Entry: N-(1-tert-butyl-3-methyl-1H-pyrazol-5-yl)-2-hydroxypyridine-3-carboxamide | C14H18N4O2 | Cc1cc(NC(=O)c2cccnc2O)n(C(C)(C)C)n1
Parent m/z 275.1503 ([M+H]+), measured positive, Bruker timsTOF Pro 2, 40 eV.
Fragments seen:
{"mz_values": [94.029, 98.072, 122.024, 133.041, 174.066, 186.054, 201.078], "intensity_values": [15, 67, 100, 3, 2, 7, 21]}
